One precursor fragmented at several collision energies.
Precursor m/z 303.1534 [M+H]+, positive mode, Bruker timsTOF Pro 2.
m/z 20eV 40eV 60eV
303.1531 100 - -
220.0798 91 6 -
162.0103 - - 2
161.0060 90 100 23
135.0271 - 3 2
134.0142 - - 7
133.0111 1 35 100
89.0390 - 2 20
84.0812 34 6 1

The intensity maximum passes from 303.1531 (C17H23N2OS+) at low energy to 133.0111 (C8H5S+) at high energy.
FRAGMENTS: 220.0798 C12H14NOS+; 161.0060 C9H5OS+; 133.0111 C8H5S+; 84.0812 C5H10N+
FORMULA: C17H22N2OS
SMILES: c12ccc(C(=O)N(CCC)C3CCNCC3)cc1ccs2
